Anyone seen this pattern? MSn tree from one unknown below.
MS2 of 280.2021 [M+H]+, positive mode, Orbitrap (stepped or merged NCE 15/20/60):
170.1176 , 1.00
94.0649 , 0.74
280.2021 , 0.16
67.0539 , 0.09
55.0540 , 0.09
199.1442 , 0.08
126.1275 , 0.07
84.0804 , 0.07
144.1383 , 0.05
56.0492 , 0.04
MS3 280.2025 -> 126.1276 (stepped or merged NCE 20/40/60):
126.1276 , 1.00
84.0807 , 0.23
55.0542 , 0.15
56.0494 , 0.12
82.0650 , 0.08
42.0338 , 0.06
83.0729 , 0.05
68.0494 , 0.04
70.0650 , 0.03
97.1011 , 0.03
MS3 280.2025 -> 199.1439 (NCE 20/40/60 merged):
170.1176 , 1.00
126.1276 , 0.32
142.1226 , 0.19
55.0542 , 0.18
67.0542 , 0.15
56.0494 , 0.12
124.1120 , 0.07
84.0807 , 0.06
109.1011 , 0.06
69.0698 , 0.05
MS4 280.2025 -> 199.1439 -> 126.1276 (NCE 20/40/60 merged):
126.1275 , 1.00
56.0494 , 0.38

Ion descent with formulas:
C15H26N3O2+ -(C7H10N2O2)-> C8H16N+
C15H26N3O2+ -(C5H7N)-> C10H19N2O2+ -(C2H3NO2)-> C8H16N+
Question: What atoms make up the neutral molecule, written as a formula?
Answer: C15H25N3O2
Question: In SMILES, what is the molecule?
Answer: N(Cc1cccn1C)C(=O)N1CCC(CC)(CO)CC1
